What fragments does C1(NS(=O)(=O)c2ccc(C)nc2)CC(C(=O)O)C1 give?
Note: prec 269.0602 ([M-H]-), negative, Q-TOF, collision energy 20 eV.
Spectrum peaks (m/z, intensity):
strong (>30%): 156.0125 [C6H6NO2S-] 171.0235 [C6H7N2O2S-]
medium (5-30%): 92.0505 [C6H6N-] 225.0696 [C10H13N2O2S-]
weak (<5%): 107.0614
CCS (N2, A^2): 165.2
